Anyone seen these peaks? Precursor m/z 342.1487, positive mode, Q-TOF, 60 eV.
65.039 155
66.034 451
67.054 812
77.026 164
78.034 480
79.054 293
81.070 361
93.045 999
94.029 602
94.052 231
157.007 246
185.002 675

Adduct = [M+H]+
Neutral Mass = 341.1409
Formula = C15H23N3O4S
Precursor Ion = C15H24N3O4S+
Smiles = CCCC1(COC)CCCN1C(=O)c1ccnc(S(N)(=O)=O)c1
